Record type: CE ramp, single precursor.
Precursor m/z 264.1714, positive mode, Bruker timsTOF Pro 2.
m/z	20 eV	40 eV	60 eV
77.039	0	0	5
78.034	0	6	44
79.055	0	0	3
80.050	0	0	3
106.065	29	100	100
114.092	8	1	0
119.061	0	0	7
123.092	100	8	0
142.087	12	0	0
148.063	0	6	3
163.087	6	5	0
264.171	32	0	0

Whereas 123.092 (C7H11N2+) is the most intense fragment under gentle conditions, 106.065 (C7H8N+) prevails under harsh ones.
Adduct: [M+H]+
Fragments: 142.087 C7H12NO2+, 123.092 C7H11N2+, 106.065 C7H8N+, 78.034 C5H4N+
Formula: C14H21N3O2
Smiles: CC(NC(=O)CNC(=O)C(C)(C)C)c1ccccn1
